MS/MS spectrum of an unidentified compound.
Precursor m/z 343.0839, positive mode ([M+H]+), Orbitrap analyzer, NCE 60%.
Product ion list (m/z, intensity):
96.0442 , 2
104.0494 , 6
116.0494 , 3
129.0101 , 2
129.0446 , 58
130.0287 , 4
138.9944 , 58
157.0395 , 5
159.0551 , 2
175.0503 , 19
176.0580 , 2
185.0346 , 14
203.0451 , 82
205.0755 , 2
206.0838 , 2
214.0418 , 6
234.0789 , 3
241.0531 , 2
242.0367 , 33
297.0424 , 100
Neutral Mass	342.0771
Fragments	297.0424 C16H10ClN2O2+, 203.0451 C10H7N2O3+, 185.0346 C10H5N2O2+, 175.0503 C9H7N2O2+, 157.0395 C9H5N2O+, 138.9944 C7H4ClO+, 129.0446 C8H5N2+, 116.0494 C8H6N+
Neutral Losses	C2H6O (ethanol) to 297.0424
Formula	C18H15ClN2O3
Rdbe	12
Smiles	CCOC(=O)c1c(N)c(C(=O)c2ccc(Cl)cc2)n2ccccc12
Name	ethyl 2-amino-3-(4-chlorobenzoyl)-1-indolizinecarboxylate
